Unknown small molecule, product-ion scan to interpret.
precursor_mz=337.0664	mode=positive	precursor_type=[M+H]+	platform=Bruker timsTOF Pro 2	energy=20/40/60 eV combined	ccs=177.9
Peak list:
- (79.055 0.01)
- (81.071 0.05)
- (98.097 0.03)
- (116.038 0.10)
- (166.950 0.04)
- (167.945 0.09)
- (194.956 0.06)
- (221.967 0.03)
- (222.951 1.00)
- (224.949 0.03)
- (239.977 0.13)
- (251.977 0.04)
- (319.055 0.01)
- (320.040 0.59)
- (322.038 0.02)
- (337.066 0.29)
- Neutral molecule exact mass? 336.0586
- Identify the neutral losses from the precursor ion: H3N (ammonia) to 320.040
- Top-ranked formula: C14H17BrN4O
- Present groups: amide, primary amine, benzene ring, pyrazole, aryl bromide
- Give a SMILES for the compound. NCC1CCCC1NC(=O)c1n[nH]c2ccc(Br)cc12
- Name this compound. N-[2-(aminomethyl)cyclopentyl]-5-bromo-1H-indazole-3-carboxamide
